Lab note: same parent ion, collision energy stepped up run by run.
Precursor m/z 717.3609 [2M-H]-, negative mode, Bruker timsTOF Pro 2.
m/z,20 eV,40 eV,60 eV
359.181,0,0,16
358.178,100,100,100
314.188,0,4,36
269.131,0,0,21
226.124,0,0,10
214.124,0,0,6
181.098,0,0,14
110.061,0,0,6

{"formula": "C19H25N3O4", "smiles": "c1cc2c(c(C(=O)O)c1)CN(C(=O)C1CCN(C(=O)N(C)C)CC1)CC2"}
